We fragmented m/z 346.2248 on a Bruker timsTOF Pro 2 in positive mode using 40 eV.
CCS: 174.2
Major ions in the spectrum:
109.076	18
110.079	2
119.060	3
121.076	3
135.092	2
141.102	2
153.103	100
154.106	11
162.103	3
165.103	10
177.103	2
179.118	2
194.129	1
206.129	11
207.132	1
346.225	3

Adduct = [M+H]+
Neutral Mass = 345.2165
Precursor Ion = C18H28N5O2+
Fragments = 206.129 C11H16N3O+, 153.103 C8H13N2O+, 109.076 C6H9N2+
Formula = C18H27N5O2
Rdbe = 8
Groups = alcohol; secondary amine; aniline nitrogen; pyridine; morpholine; pyrazole
Smiles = Cc1nn(CCO)c(C)c1CNCc1ccnc(N2CCOCC2)c1
Name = 2-{3,5-dimethyl-4-[({[2-(morpholin-4-yl)pyridin-4-yl]methyl}amino)methyl]-1H-pyrazol-1-yl}ethan-1-ol
